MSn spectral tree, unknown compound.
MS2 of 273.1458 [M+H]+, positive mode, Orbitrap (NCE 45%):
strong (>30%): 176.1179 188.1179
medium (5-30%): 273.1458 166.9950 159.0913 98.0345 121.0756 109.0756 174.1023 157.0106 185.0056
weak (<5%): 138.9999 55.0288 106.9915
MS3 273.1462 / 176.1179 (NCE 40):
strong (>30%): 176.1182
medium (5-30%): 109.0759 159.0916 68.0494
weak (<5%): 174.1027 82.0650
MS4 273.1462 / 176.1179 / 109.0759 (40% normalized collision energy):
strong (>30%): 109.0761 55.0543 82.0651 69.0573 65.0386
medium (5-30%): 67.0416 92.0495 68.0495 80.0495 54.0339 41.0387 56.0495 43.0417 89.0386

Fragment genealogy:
C13H17N6O+, minus C3H3N3O gives C10H14N3+
Question: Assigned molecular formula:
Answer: C13H16N6O
Question: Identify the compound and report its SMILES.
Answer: O=c1[nH]nc(CNc2nc(C3CC3)nc3c2CCC3)[nH]1
